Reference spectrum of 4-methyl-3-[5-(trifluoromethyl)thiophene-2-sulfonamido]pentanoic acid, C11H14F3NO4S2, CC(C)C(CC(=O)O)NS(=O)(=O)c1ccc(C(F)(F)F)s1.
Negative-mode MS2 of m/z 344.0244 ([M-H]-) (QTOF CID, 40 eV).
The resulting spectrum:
77.965	498
145.988	109
150.983	126
229.956	999
